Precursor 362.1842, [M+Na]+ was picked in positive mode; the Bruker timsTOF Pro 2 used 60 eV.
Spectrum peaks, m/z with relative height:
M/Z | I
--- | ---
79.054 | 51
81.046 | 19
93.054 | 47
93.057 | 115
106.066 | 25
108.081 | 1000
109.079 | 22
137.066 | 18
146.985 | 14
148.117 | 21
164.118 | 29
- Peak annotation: 108.081 C7H10N+; 93.057 C6H7N+; 79.054 C6H7+
- Fragment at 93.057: C6H7N+
- What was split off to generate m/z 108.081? C13H15N2NaO2
- Predicted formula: C20H25N3O2
- Connectivity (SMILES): Cc1ccc(CN2C(=O)CCC2C(=O)NCc2ccc(C)n2C)cc1
